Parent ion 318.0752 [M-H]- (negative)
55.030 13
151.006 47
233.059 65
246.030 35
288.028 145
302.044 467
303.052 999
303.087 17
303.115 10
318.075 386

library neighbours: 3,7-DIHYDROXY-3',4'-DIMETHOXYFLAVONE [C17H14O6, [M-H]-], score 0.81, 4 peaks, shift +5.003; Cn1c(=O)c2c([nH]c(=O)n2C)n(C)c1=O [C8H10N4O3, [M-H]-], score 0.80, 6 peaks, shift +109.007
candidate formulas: C12H10FN7O3 (-1.4 ppm), C8H19Cl2N5O4 (+3.3 ppm), C14H14ClN5O2 (-3.5 ppm); 35 CHNOPSFCl formulas within 5 ppm
formula: C14H14ClN5O2
precursor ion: C14H13ClN5O2-
fragments: 303.052 C13H10ClN5O2-; 302.044 C13H9ClN5O2-; 288.028 C12H7ClN5O2-
groups: aniline nitrogen, benzene ring, imidazole, pyrimidine, aryl chloride
smiles: Cn1c(=O)n(C)c(=O)c2c1nc(Nc1cccc(Cl)c1)n2C
name: 8-(3-chloroanilino)-1,3,7-trimethyl-3,7-dihydro-1H-purine-2,6-dione
instrument: Orbitrap ID-X
collision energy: NCE 45
